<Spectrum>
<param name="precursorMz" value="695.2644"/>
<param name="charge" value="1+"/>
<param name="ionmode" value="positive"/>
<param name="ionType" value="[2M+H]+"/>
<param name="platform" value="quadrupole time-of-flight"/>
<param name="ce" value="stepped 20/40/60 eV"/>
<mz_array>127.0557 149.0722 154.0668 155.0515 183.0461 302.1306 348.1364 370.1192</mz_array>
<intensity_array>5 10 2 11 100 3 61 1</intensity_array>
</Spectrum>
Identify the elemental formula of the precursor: C34H37F2N6O8+. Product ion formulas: 127.0557 C7H8FO+. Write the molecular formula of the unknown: C17H18FN3O4. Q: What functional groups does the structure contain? carboxylic acid, amide, methoxy, benzene ring, pyrazole, aryl fluoride. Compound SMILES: N(C(=O)c1n[nH]c2c1CCCC2)C(C(=O)O)c1ccc(OC)c(F)c1.
